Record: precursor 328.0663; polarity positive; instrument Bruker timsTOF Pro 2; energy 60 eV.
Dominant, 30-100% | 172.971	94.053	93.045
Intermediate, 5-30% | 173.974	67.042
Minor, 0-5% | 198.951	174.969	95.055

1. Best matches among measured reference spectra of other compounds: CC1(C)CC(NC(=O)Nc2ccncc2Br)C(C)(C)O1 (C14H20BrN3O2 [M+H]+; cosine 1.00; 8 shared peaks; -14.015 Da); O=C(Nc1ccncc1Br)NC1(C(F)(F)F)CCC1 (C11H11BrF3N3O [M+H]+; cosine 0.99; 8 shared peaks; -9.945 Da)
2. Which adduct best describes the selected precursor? [M+H]+
3. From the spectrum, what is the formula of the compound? C13H18BrN3O2
4. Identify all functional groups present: urea; pyridine; aryl bromide
5. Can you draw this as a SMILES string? CC1(C)CC(NC(=O)Nc2ccncc2Br)CCO1
6. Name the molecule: 1-(3-bromopyridin-4-yl)-3-(2,2-dimethyloxan-4-yl)urea
